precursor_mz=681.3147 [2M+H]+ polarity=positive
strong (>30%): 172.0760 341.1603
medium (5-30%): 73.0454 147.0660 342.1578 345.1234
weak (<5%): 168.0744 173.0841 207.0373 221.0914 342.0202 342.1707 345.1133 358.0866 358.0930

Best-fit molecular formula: C18H20N4O3. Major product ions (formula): 341.1603 C18H21N4O3+, 172.0760 C11H10NO+. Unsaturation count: 11. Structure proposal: Cc1nnc(C2CN(C(=O)c3cc4c(C)c(C)ccc4[nH]3)CCO2)o1. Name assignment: 4,5-dimethyl-2-[2-(5-methyl-1,3,4-oxadiazol-2-yl)morpholine-4-carbonyl]-1H-indole. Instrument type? Bruker timsTOF Pro 2. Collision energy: stepped 20/40/60 eV. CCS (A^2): 242.0.
